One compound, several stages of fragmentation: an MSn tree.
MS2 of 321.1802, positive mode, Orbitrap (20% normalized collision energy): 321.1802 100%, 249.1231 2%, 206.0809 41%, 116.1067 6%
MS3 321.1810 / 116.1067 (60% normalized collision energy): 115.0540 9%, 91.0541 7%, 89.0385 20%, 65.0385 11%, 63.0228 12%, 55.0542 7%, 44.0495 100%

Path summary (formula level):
C17H25N2O4+, minus C11H11NO3 gives C6H14NO+
{"adduct": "[M+H]+", "formula": "C17H24N2O4", "smiles": "CC1CCOCCN1C(=O)c1coc2c1C(=O)NCC(C)(C)C2"}
